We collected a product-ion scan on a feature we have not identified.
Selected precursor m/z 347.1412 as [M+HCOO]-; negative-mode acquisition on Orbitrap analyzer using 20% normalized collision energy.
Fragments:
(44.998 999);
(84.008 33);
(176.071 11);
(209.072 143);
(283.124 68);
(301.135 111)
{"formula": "C17H19FN2O2", "smiles": "O=C(NCc1ccc(F)cc1)NCC(O)Cc1ccccc1"}
